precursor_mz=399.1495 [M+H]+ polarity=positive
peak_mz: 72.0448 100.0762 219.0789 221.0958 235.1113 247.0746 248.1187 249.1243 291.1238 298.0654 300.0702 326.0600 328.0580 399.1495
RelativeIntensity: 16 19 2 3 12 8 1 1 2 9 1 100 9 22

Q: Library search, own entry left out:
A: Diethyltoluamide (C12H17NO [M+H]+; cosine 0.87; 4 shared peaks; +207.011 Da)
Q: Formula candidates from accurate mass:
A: C20H22N4O3S (+2.4 ppm), C10H20F6N8S (-3.4 ppm), C18H19FN8S (-3.8 ppm), C27H23ClO (-3.8 ppm), C14H27ClN4O5S (+7.9 ppm); 145 CHNOPSFCl formulas within 10 ppm
Q: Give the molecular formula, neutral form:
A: C20H22N4O3S
Q: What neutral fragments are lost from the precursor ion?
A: C4H11N (diethylamine) to 326.0600
Q: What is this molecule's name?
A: N,N-diethyl-4-[(6-methanesulfonylquinazolin-4-yl)amino]benzamide
Q: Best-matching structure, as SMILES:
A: CCN(CC)C(=O)c1ccc(Nc2ncnc3ccc(S(C)(=O)=O)cc23)cc1
Q: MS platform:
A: Bruker timsTOF Pro 2
Q: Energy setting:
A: 40 eV
Q: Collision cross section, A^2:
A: 196.4
